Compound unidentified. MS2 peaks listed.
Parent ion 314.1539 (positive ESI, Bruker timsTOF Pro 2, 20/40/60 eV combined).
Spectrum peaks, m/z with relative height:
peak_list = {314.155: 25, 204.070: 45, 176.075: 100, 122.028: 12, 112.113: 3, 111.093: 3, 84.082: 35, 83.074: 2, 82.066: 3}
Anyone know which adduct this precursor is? [M+H]+. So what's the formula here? C14H23N3O3S. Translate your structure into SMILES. C1CC(C(=O)NCC2(C#N)CCC2)CN(S(=O)(=O)CC)C1.
